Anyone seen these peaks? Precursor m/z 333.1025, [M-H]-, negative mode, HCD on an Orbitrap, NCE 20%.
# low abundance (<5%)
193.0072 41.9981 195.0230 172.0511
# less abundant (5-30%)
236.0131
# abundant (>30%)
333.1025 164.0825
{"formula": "C15H18N4O3S", "rdbe": "9", "smiles": "CCC(C#N)(CC)c1nc(Cc2cccc(S(N)(=O)=O)c2)no1"}
